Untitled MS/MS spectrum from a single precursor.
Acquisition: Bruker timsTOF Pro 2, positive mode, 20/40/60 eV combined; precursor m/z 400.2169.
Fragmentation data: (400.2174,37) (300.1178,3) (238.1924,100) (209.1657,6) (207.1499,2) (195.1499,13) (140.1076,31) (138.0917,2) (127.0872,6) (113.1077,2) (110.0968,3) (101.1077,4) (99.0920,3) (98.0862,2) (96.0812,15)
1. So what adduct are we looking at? [M+H]+
2. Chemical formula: C21H29N5OS
3. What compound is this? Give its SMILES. CN1CCN(C(=O)CC2CCN(Cc3nnc(-c4ccccc4)s3)CC2)CC1
